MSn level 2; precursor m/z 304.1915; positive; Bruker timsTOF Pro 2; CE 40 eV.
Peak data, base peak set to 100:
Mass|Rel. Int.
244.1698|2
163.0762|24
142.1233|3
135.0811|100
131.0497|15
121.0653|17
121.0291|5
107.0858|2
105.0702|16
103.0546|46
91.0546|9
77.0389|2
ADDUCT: [M+H]+
NEUTRAL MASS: 303.1834
PRECURSOR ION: C18H26NO3+
FRAGMENTS: 163.0762 C10H11O2+, 135.0811 C9H11O+, 121.0653 C8H9O+, 105.0702 C8H9+, 103.0546 C8H7+
DIAGNOSTIC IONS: 91.0546 = benzyl/tropylium; 77.0389 = phenyl
FORMULA: C18H25NO3
RDBE: 7
GROUPS: ester; methoxy; tertiary amine; benzene ring; piperidine
SMILES: Cc1ccccc1C(C(=O)OC)N1CCC2OCCCC2C1
